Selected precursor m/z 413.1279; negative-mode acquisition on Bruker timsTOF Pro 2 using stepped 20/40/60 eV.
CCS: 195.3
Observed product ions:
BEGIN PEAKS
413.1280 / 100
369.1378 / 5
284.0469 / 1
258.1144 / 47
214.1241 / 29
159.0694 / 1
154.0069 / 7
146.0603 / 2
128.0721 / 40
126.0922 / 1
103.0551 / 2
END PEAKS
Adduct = [M-H]-
Formula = C22H23ClN2O4
Smiles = O=C(NC(CC(=O)N1CCCC(C(=O)O)C1)c1ccccc1)c1ccccc1Cl
